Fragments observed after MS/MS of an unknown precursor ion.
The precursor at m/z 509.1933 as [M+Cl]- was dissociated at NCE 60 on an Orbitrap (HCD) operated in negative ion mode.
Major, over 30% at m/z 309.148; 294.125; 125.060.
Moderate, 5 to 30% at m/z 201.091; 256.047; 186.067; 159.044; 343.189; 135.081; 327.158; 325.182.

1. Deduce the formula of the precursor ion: C26H34ClO8-
2. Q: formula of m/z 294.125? C19H18O3-
3. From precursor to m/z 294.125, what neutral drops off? C7H16ClO5
4. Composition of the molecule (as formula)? C26H34O8
5. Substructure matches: carboxylic acid; ester; ketone; alcohol; steroid-type tetracycle
6. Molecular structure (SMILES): C(CC(=O)O)C(=O)OCC(=O)C1(O)CCC2C3CC(C)C4=CC(=O)C=CC4(C)C3C(O)CC21C
7. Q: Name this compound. Methylprednisolone hemisuccinate
